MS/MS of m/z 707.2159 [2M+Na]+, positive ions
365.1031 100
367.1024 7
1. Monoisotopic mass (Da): 342.1135
2. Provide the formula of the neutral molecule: C19H19ClN2O2
3. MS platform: Bruker timsTOF Pro 2
4. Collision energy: 60 eV
5. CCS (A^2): 256.4
